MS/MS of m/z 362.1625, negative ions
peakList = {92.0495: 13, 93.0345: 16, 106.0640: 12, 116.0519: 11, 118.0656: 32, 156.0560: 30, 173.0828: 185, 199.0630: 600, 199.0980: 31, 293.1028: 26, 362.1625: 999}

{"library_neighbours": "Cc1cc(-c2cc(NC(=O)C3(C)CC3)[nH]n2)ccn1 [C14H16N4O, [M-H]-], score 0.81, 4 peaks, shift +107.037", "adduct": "[M-H]-", "formula": "C20H21N5O2", "fragments": "199.0630 C10H7N4O-, 173.0828 C9H9N4-, 118.0656 C8H8N-", "smiles": "C1CN(c2ccccc2C(=O)Nc2cccc(-c3n[nH]c(C)n3)c2)CCO1", "name": "N-[3-(5-methyl-1H-1,2,4-triazol-3-yl)phenyl]-2-(morpholin-4-yl)benzamide", "instrument": "Bruker timsTOF Pro 2", "collision_energy": "stepped 20/40/60 eV", "ccs": "197.4"}
